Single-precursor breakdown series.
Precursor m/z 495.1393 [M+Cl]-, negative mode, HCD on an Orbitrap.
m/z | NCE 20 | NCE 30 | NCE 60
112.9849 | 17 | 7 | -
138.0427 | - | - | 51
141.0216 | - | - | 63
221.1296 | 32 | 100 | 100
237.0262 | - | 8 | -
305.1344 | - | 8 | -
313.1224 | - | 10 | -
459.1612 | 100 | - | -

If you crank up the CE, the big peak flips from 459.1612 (C23H28ClN4O2S-) to 221.1296 (C12H17N2O2-).
{"fragments": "459.1612 C23H28ClN4O2S-; 221.1296 C12H17N2O2-", "formula": "C23H29ClN4O2S", "smiles": "Cc1ncc(Cl)cc1NCc1ccc(C(=O)NC(CC2CCCC2)C(=O)NC2CC2)s1"}
